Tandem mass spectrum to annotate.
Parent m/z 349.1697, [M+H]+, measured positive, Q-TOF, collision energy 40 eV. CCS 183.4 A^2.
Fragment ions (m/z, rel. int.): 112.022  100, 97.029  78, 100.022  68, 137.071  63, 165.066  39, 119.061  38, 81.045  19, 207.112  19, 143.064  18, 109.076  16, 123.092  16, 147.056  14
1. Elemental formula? C17H24N4O2S
2. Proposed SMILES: Cc1csc(CN(C)C(=O)C2CCOC2c2cnn(C(C)C)c2)n1
